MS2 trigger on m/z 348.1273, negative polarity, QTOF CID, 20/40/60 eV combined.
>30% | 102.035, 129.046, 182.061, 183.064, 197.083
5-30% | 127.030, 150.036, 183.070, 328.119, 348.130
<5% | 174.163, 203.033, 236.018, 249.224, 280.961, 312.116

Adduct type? [M-H]-. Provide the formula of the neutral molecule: C19H16FN5O. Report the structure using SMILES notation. c1(-c2cccc(C#N)c2)nnc(C)n1CC(=O)NCc1ccccc1F.
